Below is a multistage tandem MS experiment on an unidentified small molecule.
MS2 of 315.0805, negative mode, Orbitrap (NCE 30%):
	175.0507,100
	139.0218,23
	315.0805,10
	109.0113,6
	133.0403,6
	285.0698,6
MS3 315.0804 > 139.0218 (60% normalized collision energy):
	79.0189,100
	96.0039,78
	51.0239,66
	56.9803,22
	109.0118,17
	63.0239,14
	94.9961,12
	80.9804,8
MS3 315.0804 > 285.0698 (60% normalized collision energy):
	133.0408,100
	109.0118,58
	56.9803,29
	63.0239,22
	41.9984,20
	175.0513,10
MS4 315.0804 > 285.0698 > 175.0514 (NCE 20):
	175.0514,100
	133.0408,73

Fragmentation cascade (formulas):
C16H15N2O3S- -(C9H8N2O2)-> C7H7OS-
C16H15N2O3S- -(CH2O)-> C15H13N2O2S- -(C6H6S)-> C9H7N2O2-
Adduct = [M-H]-
Formula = C16H16N2O3S
Smiles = CC(=O)Nc1cccc(NC(=O)c2cc3c(s2)CCOC3)c1
